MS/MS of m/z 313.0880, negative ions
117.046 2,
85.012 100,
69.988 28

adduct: [M-H]-
neutral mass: 314.0950
formula: C14H14N6OS
precursor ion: C14H13N6OS-
smiles: CCc1nnsc1C(=O)NCc1nncn1-c1ccccc1
instrument: Bruker timsTOF Pro 2
collision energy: 40 eV
ccs: 168.0
